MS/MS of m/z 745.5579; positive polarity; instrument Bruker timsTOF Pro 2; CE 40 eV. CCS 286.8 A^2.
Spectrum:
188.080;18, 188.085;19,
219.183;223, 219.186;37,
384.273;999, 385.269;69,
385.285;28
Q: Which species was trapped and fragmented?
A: [2M+Na]+
Q: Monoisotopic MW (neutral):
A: 361.2842
Q: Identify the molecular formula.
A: C20H35N5O
Q: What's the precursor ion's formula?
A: C40H70N10NaO2+
Q: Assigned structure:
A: CC(C)Cn1cc(NC(=O)N2CCCN(CC3CCCCC3)CC2)cn1
